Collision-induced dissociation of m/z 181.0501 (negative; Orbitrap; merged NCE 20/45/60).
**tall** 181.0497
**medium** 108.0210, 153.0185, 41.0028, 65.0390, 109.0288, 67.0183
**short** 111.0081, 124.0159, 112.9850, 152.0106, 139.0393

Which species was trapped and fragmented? [M-H]-
Deduce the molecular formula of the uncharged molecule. C9H10O4
Candidate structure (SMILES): CCOC(=O)c1cc(O)cc(O)c1
What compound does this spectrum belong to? Ethyl 3,5-dihydroxybenzoate
